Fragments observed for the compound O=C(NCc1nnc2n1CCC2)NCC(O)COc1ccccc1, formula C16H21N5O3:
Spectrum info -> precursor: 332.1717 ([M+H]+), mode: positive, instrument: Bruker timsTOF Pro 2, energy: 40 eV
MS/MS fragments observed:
110.0717 23
122.0717 100
139.0985 30
165.0776 50
